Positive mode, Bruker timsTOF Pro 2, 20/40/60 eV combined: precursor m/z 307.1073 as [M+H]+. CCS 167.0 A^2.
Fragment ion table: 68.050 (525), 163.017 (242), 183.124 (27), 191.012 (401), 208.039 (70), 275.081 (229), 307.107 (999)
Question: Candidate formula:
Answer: C13H14F4N2O2
Question: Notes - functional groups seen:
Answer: amide; methoxy; secondary amine; benzene ring; pyrrolidine; trifluoromethyl; aryl fluoride
Question: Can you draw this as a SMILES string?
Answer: COC1CNCC1NC(=O)c1cccc(C(F)(F)F)c1F
